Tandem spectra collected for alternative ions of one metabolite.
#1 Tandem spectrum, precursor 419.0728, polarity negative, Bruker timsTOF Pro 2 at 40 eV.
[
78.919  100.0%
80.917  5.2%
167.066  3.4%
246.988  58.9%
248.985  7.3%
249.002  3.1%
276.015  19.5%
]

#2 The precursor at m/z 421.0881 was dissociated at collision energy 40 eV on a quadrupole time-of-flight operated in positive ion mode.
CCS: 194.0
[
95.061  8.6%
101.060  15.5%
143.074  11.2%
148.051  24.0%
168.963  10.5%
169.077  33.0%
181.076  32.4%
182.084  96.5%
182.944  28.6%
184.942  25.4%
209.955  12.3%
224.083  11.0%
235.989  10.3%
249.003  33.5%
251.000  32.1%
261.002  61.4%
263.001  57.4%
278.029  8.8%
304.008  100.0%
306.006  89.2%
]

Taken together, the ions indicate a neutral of 420.0801 from 419.0728 as [M-H]-; 420.0808 from 421.0881 as [M+H]+.
Question: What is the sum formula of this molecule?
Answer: C18H21BrN4O3
Question: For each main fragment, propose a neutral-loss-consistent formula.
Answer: from the [M-H]- precursor, 276.015 C12H11BrN3-; 249.002 C11H10BrN2-; 246.988 C11H8BrN2-; 78.919 Br-
Question: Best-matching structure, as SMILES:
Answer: COC(=O)CCCNC(=O)N1CCc2[nH]cnc2C1c1ccc(Br)cc1
Question: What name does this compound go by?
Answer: methyl 4-{[4-(4-bromophenyl)-1H,4H,5H,6H,7H-imidazo[4,5-c]pyridine-5-carbonyl]amino}butanoate
